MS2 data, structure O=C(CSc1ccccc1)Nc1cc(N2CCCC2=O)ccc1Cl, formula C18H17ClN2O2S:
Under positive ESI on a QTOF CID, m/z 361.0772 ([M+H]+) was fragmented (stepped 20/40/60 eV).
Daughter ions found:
[
'121.077','5'
'123.027','18' (C7H7S+)
'155.038','2' (C7H8ClN2+)
'176.095','10' (C10H12N2O+)
'193.053','2' (C10H10ClN2+)
'211.064','100' (C10H12ClN2O+)
'223.064','2' (C11H12ClN2O+)
'361.078','4' (C18H18ClN2O2S+)
]
Ion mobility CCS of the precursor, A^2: 183.4
